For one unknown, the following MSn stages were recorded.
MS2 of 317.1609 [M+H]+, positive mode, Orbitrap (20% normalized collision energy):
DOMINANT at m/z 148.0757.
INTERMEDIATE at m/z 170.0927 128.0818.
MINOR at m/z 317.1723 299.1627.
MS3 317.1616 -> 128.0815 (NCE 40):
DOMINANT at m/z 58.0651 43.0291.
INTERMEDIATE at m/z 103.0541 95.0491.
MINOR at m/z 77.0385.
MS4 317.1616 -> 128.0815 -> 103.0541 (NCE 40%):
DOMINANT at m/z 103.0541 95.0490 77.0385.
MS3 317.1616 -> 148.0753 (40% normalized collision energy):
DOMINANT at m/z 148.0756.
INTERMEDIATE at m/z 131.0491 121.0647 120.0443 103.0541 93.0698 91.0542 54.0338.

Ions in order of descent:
C16H21N4O3+ -(C11H11NO2)-> C5H10N3O+
C16H21N4O3+ -(C7H11N3O2)-> C9H10NO+
Q: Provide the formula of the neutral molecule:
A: C16H20N4O3
Q: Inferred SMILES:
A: CC(=O)NC(C)(C)c1noc(C2NCCOc3ccccc32)n1
